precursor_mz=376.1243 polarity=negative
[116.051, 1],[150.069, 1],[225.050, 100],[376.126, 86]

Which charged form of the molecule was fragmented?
[M-H]-
Neutral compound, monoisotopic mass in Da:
377.1310
What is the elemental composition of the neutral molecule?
C20H19N5OS
What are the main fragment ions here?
225.050 C13H9N2S-
Count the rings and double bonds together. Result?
14
Functional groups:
amide, benzene ring, thiophene, imidazole, pyrazole
Proposed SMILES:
O=C(NCCCn1ccnc1)c1cn(-c2ccccc2)nc1-c1cccs1
Which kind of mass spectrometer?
Bruker timsTOF Pro 2
Collision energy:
20 eV
CCS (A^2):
199.0
